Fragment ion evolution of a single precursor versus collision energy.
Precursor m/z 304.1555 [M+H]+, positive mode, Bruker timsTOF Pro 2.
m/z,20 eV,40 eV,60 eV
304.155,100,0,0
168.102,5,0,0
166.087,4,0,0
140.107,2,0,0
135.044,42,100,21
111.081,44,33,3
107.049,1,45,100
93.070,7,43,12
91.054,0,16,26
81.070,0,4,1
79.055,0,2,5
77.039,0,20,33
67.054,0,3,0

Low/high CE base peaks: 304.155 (C17H22NO4+) / 107.049 (C7H7O+).
Annotate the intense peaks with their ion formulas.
135.044 C8H7O2+, 111.081 C7H11O+, 107.049 C7H7O+, 93.070 C7H9+, 91.054 C7H7+, 77.039 C6H5+
What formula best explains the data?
C17H21NO4
State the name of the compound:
rac-4-({1-[(1R,3aR,6aS)-hexahydro-1H-cyclopenta[c]furan-1-yl]-N-methylformamido}methyl)benzoic acid
Annotated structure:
CN(Cc1ccc(C(=O)O)cc1)C(=O)C1OCC2CCCC21
